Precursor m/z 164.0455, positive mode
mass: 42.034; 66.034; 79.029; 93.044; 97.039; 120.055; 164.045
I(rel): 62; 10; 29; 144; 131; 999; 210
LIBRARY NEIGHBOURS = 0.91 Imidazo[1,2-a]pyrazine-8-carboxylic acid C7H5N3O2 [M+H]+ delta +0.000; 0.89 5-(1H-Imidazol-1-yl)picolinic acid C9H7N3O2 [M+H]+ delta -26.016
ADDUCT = [M+H]+
NEUTRAL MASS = 163.0382
CANDIDATE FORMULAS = C7H5N3O2 (+0.3 ppm)
FORMULA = C7H5N3O2
SMILES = O=C(O)c1cnc2cccnn12
INSTRUMENT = Orbitrap ID-X
COLLISION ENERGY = NCE 30
